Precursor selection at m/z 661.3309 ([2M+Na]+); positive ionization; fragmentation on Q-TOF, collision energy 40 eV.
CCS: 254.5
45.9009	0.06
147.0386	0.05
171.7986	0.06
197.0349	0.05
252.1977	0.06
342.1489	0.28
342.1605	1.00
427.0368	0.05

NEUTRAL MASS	319.1718
FORMULA	C17H25N3OS
PRECURSOR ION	C34H50N6NaO2S2+
